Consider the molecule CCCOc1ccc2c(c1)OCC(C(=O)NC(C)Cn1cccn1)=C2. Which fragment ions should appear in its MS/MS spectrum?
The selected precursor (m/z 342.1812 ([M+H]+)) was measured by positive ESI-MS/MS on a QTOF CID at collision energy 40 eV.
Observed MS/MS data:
strong (>30%): 175.0399
medium (5-30%): 131.0497 147.0448 217.0869
weak (<5%): 174.0561 232.0971
Ion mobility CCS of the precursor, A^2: 192.7
